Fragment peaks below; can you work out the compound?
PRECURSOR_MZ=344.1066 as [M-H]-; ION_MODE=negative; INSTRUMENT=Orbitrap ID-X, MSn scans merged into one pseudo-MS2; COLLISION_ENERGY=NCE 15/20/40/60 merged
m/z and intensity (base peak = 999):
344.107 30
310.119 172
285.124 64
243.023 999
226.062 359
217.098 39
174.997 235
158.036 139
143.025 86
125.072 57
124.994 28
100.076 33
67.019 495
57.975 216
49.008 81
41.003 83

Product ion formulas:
243.023 C12H7N2O2S-, 174.997 C8H3N2OS-, 67.019 C4H3O-, 57.975 CNS-, 41.003 C2HO-
Precursor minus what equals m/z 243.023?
C5H11NO
Proposed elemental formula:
C17H19N3O3S
Identify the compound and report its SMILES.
N(C(=S)NC(=O)CCCC)c1cccc(NC(=O)c2ccco2)c1
State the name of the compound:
N-(3-{[(pentanoylamino)carbothioyl]amino}phenyl)-2-furamide
